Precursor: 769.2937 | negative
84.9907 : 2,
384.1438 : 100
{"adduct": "[2M-H]-", "formula": "C19H22F3NO4", "smiles": "O=C(O)CCC1CCCN(C(=O)C2CC2c2ccccc2OC(F)(F)F)C1", "name": "3-(1-{2-[2-(trifluoromethoxy)phenyl]cyclopropanecarbonyl}piperidin-3-yl)propanoic acid", "instrument": "Bruker timsTOF Pro 2", "collision_energy": "20/40/60 eV combined", "ccs": "261.6"}
